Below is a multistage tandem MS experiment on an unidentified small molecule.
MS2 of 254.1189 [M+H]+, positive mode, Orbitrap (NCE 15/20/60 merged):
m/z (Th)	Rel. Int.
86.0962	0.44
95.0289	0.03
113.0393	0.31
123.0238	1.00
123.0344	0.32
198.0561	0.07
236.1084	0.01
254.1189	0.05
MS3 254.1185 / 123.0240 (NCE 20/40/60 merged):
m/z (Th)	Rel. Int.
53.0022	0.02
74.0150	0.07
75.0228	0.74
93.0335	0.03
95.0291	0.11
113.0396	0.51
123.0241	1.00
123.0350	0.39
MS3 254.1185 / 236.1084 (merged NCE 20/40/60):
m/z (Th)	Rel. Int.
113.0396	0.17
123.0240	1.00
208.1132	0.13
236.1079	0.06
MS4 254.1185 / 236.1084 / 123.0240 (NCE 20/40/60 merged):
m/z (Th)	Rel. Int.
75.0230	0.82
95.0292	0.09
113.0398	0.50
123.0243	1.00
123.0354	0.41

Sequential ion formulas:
C13H17FNO3+, minus C6H13NO2 gives C7H4FO+
C13H17FNO3+, minus H2O gives C13H15FNO2+, minus C6H11NO gives C7H4FO+
formula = C13H16FNO3
smiles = CCC(C)N(CC(=O)O)C(=O)c1ccc(F)cc1
